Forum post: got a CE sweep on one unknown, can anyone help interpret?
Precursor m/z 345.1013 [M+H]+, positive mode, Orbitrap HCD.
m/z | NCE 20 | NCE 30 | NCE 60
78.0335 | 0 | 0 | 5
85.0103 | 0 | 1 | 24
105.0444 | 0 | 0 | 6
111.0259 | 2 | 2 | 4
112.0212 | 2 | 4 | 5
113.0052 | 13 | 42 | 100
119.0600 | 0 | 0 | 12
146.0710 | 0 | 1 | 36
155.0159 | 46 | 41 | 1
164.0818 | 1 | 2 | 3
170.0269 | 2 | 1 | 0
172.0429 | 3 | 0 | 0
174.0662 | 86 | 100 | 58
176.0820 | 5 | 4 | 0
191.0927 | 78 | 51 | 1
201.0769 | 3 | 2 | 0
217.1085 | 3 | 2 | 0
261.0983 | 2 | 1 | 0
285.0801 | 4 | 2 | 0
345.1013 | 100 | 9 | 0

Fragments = 191.0927 C9H11N4O+; 174.0662 C9H8N3O+; 155.0159 C7H7O2S+; 146.0710 C8H8N3+; 85.0103 C4H5S+
Formula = C16H16N4O3S
Smiles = Cc1cc2ncc(C(=O)NC(CC(=O)O)c3cccs3)c(C)n2n1
